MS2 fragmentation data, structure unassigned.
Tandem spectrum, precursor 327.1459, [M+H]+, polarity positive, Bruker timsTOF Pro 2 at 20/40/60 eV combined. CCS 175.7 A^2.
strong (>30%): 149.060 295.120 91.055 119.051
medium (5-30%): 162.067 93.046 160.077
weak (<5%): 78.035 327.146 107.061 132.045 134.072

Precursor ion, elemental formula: C17H19N4O3+. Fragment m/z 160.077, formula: C10H10NO+. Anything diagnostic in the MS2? 91.055 = benzyl/tropylium. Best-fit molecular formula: C17H18N4O3. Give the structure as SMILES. COCc1ccccc1C(=O)NCCn1nc2ccccn2c1=O.
